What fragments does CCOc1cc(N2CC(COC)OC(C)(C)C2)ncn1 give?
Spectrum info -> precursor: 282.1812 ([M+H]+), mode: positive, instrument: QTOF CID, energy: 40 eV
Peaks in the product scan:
strong (>30%): 124.051 [C5H6N3O+] 150.067 [C7H8N3O+] 178.098 [C9H12N3O+] 254.151 [C12H20N3O3+]
medium (5-30%): 71.050 [C4H7O+] 122.060 [C7H8NO+] 123.045 [C7H7O2+] 136.051 [C6H6N3O+] 162.068 [C8H8N3O+] 166.099 [C8H12N3O+] 167.119 180.114 [C9H14N3O+] 181.134 182.093 [C8H12N3O2+] 195.114 [C10H15N2O2+] 204.114 [C11H14N3O+] 208.109 [C10H14N3O2+] 222.124 [C11H16N3O2+] 236.139 [C12H18N3O2+] 282.183 [C14H24N3O3+]
CCS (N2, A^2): 169.0
